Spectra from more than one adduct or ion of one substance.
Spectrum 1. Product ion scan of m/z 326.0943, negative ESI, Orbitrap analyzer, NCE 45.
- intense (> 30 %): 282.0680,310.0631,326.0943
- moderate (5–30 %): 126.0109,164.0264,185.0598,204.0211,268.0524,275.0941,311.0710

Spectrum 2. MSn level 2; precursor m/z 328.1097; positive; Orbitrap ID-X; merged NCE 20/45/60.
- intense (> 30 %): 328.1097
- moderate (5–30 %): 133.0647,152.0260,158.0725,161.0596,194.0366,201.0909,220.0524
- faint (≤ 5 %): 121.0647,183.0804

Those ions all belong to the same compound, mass 327.1016 from 326.0943 as [M-H]-, 327.1024 from 328.1097 as [M+H]+.
Q: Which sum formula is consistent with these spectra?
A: C19H18ClNO2
Q: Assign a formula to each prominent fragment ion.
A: from the [M-H]- precursor, 311.0710 C18H14ClNO2-, 310.0631 C18H13ClNO2-, 282.0680 C17H13ClNO-, 164.0264 C9H7ClN-, 126.0109 C6H5ClN-
Q: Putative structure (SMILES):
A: COc1ccc(C2CC(=O)C=C(Nc3ccc(Cl)cc3)C2)cc1
